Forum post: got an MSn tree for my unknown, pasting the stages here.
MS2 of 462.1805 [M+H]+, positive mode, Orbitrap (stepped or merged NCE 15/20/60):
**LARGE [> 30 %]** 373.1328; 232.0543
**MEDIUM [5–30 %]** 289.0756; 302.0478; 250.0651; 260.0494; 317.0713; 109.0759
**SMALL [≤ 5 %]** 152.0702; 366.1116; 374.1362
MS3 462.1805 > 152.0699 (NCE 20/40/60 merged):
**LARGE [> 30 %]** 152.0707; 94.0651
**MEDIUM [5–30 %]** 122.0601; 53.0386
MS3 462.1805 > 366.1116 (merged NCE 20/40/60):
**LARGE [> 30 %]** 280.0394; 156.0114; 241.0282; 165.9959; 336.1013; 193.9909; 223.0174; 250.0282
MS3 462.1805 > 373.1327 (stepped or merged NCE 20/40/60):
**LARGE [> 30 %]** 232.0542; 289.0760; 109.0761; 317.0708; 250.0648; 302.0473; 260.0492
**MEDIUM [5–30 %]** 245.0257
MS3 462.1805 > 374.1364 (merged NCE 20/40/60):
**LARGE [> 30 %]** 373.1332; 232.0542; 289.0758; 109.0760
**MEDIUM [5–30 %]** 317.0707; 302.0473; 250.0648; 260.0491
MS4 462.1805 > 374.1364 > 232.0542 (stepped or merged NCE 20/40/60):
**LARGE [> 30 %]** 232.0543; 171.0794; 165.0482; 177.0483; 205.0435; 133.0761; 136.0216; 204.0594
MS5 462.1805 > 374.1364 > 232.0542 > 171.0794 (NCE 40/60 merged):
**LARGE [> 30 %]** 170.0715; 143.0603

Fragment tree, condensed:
C21H28N5O5S+ -(C5H8N2)-> C16H20N3O5S+
C21H28N5O5S+ -(C3H7NO2)-> C18H21N4O3S+
1. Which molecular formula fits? C21H27N5O5S
2. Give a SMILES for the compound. c1(C)n[nH]c(C)c1Cc1sc2c(c1C(=O)N1CC(O)CO1)c(=O)n(C)c(=O)n2CC(C)C
3. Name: AR-C155858
